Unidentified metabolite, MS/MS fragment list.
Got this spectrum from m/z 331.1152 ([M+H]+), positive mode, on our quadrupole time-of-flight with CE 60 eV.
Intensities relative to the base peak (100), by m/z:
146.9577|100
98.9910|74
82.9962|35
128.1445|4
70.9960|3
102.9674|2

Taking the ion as [M+H]+, the neutral mass is 331.1152 - 1.0073 = 330.1079 Da.
Candidates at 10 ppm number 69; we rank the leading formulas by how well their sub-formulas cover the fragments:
C14H22N2O3S2 +2.2 ppm, 100%
C10H21F2N4O2PS -3.5 ppm, 100%
C12H22ClF2N2O2P +1.1 ppm, 99%
C10H19FN2O9 +1.4 ppm, 64%
C12H19FN6S2 -5.3 ppm, 54%
Parsimony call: C14H22N2O3S2 (+2.2 ppm, RDBE 5) beats C10H21F2N4O2PS, which covers the fragments equally but needs more heteroatom kinds.
Identify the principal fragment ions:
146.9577 C4H3O2S2+, loss of C10H20N2O
128.1445 C8H18N+, loss of C6H5NO3S2
82.9962 C4H3S+, loss of C10H20N2O3S
Structure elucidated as CC(C)CCN(C(=O)CNS(=O)(=O)c1cccs1)C1CC1; its formula is C14H22N2O3S2.
